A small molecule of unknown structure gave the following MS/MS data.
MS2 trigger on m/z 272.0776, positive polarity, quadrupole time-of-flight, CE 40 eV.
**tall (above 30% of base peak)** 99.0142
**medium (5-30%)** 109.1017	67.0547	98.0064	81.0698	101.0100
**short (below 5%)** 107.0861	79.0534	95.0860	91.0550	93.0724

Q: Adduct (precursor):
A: [M+H-H2O]+
Q: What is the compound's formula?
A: C12H19NO3S2
Q: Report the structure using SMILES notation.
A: CC1CCC(O)(CS(=O)(=O)Cc2nccs2)CC1
